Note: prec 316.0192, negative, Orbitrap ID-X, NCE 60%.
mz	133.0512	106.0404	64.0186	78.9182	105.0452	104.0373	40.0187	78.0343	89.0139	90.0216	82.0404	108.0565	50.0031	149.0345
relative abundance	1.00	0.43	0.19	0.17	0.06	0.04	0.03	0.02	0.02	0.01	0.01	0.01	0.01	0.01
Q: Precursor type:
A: [M-H]-
Q: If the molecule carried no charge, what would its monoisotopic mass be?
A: 317.0276
Q: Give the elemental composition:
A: C13H12BrN5
Q: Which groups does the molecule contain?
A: benzene ring; aryl bromide
Q: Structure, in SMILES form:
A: Cc1nnc2ccc(NCc3ccc(Br)cc3)nn12
